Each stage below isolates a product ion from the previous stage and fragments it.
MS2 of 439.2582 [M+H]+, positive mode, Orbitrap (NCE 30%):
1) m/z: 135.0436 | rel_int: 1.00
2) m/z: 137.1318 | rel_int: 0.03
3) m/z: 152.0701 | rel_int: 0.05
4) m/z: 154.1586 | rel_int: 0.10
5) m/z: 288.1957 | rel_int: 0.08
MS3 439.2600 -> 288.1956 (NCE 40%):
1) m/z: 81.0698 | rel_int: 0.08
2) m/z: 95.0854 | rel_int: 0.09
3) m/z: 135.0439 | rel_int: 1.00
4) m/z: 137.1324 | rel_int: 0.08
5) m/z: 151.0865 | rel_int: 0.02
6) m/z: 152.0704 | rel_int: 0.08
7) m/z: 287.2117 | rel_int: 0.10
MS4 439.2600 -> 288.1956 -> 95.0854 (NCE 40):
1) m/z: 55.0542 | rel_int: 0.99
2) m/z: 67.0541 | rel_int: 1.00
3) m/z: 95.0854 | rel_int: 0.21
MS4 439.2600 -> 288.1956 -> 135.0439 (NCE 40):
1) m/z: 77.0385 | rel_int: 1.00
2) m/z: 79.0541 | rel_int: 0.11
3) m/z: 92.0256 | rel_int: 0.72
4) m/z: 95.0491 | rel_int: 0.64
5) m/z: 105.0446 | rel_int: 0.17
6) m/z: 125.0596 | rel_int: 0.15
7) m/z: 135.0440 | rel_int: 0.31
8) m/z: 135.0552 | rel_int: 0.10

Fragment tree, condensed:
C26H35N2O4+ -(C8H9NO2)-> C18H26NO2+ -(C11H15NO2)-> C7H11+
C26H35N2O4+ -(C8H9NO2)-> C18H26NO2+ -(C10H19N)-> C8H7O2+
Formula: C26H34N2O4
Smiles: COc1ccc(C(=O)NCC2(C)CC(NC(=O)c3ccc(OC)cc3)CC(C)(C)C2)cc1
Name: 4-methoxy-N-(3-{[(4-methoxybenzoyl)amino]methyl}-3,5,5-trimethylcyclohexyl)benzamide
